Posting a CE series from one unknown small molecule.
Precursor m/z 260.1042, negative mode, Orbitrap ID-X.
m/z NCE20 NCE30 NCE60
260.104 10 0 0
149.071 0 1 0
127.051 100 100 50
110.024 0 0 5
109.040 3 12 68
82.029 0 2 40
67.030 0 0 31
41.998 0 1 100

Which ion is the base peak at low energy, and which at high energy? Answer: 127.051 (C5H7N2O2-) and 41.998 (CNO-), respectively.
{"adduct": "[M-H]-", "formula": "C13H15N3O3", "smiles": "O=C1CCC(NC(=O)CCc2cccnc2)C(=O)N1"}
